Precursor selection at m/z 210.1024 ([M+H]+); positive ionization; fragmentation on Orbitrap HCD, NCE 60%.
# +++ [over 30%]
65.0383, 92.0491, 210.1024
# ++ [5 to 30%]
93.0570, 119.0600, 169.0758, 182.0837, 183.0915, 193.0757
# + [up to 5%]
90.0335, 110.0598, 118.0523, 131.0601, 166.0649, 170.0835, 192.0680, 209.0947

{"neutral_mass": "209.0953", "precursor_ion": "C13H12N3+", "fragments": "193.0757 C13H9N2+, 119.0600 C7H7N2+, 92.0491 C6H6N+", "neutral_losses": "H3N (ammonia) to 193.0757", "formula": "C13H11N3", "rdbe": "10", "groups": "aniline nitrogen, benzene ring, imidazole", "smiles": "Nc1ccccc1-c1nc2ccccc2[nH]1"}
